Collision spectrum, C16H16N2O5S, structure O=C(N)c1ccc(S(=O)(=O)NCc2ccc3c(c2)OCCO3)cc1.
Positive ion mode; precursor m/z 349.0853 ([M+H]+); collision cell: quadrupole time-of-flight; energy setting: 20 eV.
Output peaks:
s (above 30% of base peak): [213.034, 184.007 [C7H6NO3S+], 149.060 [C9H9O2+]]
m (5-30%): [215.027]
w (below 5%): [332.060 [C16H14NO5S+], 120.045 [C7H6NO+]]
